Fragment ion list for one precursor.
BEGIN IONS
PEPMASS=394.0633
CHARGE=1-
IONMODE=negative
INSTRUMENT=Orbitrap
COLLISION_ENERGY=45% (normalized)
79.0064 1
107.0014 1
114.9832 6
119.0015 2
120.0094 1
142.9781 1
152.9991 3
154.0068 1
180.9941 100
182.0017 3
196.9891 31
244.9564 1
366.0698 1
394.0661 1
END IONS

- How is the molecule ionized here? [M-H]-
- What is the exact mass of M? 395.0707
- Give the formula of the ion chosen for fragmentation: C17H17ClN3O4S-
- Major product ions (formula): 180.9941 C8H4ClNO2-
- Which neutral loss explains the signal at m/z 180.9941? C9H13N2O2S
- So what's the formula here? C17H18ClN3O4S
- What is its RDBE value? 10
- Functional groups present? lactam; sulfonamide; benzene ring; pyridine; aryl chloride
- What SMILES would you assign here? CC(C)N(Cc1ccccn1)S(=O)(=O)c1cc2c(cc1Cl)NC(=O)CO2
